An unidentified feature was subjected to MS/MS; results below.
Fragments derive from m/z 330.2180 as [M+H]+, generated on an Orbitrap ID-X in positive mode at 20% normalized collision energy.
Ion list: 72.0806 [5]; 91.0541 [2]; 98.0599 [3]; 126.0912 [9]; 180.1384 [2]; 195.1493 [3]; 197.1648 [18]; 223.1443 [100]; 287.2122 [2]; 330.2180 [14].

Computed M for [M+H]+: 330.2180 - 1.0073 = 329.2107
Mass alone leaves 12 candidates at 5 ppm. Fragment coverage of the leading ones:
C10H29FN7O2P +0.9 ppm, 78%
C19H27N3O2 +1.2 ppm, 100%
C16H28FN3O3 -2.3 ppm, 99%
C9H25F2N9O2 +2.4 ppm, 78%
Candidate C19H27N3O2 preferred (+1.2 ppm, RDBE 8); candidates such as C16H28FN3O3 achieve the same coverage only with more heteroatom kinds.
Fragment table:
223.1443 C12H19N2O2+, loss of C7H9N
197.1648 C11H21N2O+, loss of C8H7NO
126.0912 C7H12NO+, loss of C12H16N2O
72.0806 C4H10N+, loss of C15H18N2O2
Result: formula C19H27N3O2, SMILES O=C(CC1CCN(C(=O)NCc2ccccc2)CC1)N1CCCC1
